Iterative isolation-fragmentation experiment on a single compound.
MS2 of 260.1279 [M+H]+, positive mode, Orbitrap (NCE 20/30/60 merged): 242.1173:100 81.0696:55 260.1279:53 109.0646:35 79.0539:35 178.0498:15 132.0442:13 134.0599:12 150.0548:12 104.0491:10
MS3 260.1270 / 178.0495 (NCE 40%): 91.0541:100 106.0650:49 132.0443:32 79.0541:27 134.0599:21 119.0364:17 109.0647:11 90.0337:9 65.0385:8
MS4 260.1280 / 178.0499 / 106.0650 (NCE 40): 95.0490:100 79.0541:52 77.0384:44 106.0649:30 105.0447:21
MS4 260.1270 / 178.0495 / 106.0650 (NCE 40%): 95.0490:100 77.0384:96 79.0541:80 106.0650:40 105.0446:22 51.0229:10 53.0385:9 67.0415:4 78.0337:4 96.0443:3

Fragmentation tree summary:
C15H18NO3+, minus C6H10 gives C9H8NO3+, minus C2O3 gives C7H8N+
C15H18NO3+, minus C6H10 gives C9H8NO3+, minus C2O3 gives C7H8N+
Formula	C15H17NO3
Smiles	Cc1ccc(NC(=O)C2C3CCCC32)cc1C(=O)O
